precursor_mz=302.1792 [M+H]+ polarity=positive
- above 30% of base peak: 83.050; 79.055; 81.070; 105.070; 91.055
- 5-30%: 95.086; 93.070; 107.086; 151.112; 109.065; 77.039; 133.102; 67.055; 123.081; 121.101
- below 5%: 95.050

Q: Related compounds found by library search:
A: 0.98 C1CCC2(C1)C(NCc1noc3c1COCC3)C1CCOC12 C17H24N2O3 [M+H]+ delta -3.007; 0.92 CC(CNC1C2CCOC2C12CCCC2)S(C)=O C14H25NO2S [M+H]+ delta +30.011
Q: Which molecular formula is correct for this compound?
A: C15H27NO3S
Q: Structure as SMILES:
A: CCS(=O)(=O)CC(C)NC1C2CCOC2C12CCCC2
Q: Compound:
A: N-[1-(ethanesulfonyl)propan-2-yl]-4-oxaspiro[bicyclo[3.2.0]heptane-6,1'-cyclopentan]-7-amine
Q: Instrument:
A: Bruker timsTOF Pro 2
Q: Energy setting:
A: 40 eV
Q: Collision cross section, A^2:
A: 170.1
